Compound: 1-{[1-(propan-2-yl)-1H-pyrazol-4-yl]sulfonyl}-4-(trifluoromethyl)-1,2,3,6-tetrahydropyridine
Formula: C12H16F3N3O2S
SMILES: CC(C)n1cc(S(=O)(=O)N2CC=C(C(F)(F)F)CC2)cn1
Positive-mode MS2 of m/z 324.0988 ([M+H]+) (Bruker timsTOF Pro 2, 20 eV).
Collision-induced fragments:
- HIGH (>30%): 282.0525 [C9H11F3N3O2S+], 324.0993 [C12H17F3N3O2S+]
- MID (5-30%): 130.9915 [C3H3N2O2S+], 152.0684 [C6H9F3N+], 160.0180, 262.0459 [C9H10F2N3O2S+]
- LOW (<5%): 132.0621 [C6H8F2N+], 150.0526 [C6H7F3N+]
